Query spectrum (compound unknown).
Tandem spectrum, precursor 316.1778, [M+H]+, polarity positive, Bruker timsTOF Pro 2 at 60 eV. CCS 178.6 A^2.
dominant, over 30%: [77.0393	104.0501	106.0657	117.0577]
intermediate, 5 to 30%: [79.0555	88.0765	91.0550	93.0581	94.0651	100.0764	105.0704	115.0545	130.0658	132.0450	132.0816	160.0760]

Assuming [M+H]+, subtracting the adduct gives 316.1778 - 1.0073 = 315.1705 Da for the neutral.
Mass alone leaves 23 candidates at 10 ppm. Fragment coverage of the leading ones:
C13H22FN5O3 -0.5 ppm, 81%
C14H26N3O3P -2.1 ppm, 81%
C16H21N5O2 +3.2 ppm, 100%
C11H19F2N9 -8.3 ppm, 88%
C21H21N3 -9.6 ppm, 84%
m/z 88.0765: C4H10NO+ (C16H21N5O2); unassigned (C11H19F2N9).
Selected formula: C16H21N5O2 (error +3.2 ppm, RDBE 9).
The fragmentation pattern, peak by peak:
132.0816 C9H10N+, loss of C7H12N4O2
117.0577 C8H7N+, loss of C8H15N4O2
106.0657 C7H8N+, loss of C9H14N4O2
104.0501 C7H6N+, loss of C9H16N4O2
77.0393 C6H5+, loss of C10H17N5O2; phenyl
Final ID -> CN(CCO)Cc1cn(C2CCN(c3ccccc3)C2=O)nn1 | C16H21N5O2
